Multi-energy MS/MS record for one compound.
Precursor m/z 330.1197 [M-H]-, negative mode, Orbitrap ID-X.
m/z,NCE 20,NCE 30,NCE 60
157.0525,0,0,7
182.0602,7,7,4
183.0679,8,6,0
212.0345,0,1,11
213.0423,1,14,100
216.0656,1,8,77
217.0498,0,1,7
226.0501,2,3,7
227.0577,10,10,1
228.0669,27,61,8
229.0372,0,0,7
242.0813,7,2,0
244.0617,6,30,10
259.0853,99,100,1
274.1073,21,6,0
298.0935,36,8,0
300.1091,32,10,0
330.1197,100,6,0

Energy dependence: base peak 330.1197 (C15H16N5O4-) at low CE -> 213.0423 (C10H5N4O2-) at high CE.
{"fragments": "300.1091 C14H14N5O3-, 298.0935 C14H12N5O3-, 228.0669 C13H10NO3-, 213.0423 C10H5N4O2-", "formula": "C15H17N5O4", "smiles": "n12nnnc1NC(C)=C(C(=O)OC)C2c1ccc(OC)cc1OC"}
